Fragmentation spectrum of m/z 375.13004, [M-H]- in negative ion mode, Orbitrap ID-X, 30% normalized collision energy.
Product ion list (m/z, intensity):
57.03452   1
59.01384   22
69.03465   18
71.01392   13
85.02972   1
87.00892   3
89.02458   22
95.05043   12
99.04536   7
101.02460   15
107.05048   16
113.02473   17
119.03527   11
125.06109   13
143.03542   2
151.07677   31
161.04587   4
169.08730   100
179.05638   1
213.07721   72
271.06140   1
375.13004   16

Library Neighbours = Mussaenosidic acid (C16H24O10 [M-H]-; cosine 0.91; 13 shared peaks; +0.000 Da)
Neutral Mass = 376.1369
Candidate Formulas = C16H24O10 (+1.0 ppm), C11H29N4O4PS2 (+1.4 ppm), C14H26F2O7S (+1.6 ppm), C11H25ClN4O8 (+3.3 ppm), C10H26ClN6O5P (-4.7 ppm); 52 CHNOPSFCl formulas within 5 ppm
Formula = C16H24O10
Diagnostic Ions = 113.02473 = hexuronic-acid or hexose ring fragment; 59.01384 = acetate or sugar cross-ring ion
Np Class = Terpenoids; Monoterpenoids; Iridoids monoterpenoids
Name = 8-Epiloganic acid
Smiles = CC1C(O)CC2C(C(=O)O)=COC(OC3OC(CO)C(O)C(O)C3O)C21
Reported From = Strychnos lucida, Strychnos nux-vomica, Strychnos axillaris and others
